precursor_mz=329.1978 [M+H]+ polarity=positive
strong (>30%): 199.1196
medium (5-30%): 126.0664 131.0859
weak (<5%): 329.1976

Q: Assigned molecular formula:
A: C18H24N4O2
Q: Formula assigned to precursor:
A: C18H25N4O2+
Q: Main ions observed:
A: 199.1196 C8H15N4O2+; 131.0859 C10H11+; 126.0664 C5H8N3O+
Q: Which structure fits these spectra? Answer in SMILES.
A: OCCN(Cc1nnc2n1CCOC2)C1CCCc2ccccc21
Q: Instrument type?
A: Bruker timsTOF Pro 2
Q: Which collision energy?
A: 20 eV
Q: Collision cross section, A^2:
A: 175.8
